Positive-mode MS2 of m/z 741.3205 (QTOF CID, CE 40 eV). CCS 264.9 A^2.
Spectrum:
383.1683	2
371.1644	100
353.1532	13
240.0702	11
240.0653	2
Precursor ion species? [2M+H]+. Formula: C17H26N2O5S. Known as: 4-[3-hydroxy-4-(hydroxymethyl)piperidine-1-carbonyl]-N-(2-methylpropyl)benzene-1-sulfonamide. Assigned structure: S(=O)(=O)(NCC(C)C)c1ccc(C(=O)N2CCC(CO)C(O)C2)cc1.
